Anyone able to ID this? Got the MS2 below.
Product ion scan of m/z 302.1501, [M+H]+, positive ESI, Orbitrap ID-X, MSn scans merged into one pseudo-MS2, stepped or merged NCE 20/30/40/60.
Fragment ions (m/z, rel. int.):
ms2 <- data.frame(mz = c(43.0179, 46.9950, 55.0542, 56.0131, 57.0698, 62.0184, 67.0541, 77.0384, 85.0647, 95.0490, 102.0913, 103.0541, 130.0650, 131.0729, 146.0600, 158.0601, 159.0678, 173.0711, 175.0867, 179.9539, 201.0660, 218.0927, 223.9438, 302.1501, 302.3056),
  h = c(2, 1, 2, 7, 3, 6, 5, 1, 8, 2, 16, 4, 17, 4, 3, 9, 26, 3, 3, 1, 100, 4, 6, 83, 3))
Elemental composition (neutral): C16H19N3O3. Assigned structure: O=C(NCc1cncc(-c2ccoc2)c1)NC1CCOCC1.
